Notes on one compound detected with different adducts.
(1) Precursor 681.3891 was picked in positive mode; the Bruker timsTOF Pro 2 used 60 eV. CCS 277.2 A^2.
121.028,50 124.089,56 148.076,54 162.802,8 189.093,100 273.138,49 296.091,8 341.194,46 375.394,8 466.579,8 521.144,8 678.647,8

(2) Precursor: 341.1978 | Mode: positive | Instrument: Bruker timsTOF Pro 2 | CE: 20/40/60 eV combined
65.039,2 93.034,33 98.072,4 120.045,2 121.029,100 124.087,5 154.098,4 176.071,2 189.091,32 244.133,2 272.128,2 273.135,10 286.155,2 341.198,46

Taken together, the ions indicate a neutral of 340.1909 from 681.3891 as [2M+H]+; 340.1905 from 341.1978 as [M+H]+.
Assigned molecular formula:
C19H24N4O2
Can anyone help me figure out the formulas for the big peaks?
from the [M+H]+ precursor, 273.135 C14H17N4O2+; 189.091 C12H13O2+; 124.087 C6H10N3+; 121.029 C7H5O2+; 93.034 C6H5O+
Propose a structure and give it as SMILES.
CC(C)=CCOc1cccc(C(=O)N2CC(n3nc(C)nc3C)C2)c1
